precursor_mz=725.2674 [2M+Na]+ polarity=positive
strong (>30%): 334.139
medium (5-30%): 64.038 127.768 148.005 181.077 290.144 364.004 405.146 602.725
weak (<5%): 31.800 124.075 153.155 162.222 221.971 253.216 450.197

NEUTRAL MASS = 351.1394
FORMULA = C17H19F2N3O3
SMILES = CCn1cc(OC2COCC2NC(=O)Cc2cc(F)ccc2F)cn1
INSTRUMENT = Bruker timsTOF Pro 2
COLLISION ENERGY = 20 eV
CCS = 267.2
